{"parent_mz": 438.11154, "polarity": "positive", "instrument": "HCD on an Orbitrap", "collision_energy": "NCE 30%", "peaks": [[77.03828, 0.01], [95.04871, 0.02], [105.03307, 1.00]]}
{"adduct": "[M+H]+", "formula": "C22H19N3O5S", "groups": "amide, methoxy, aniline nitrogen, sulfonamide, benzene ring", "smiles": "COc1cc(NC2=NS(=O)(=O)c3ccccc32)c(OC)cc1NC(=O)c1ccccc1"}
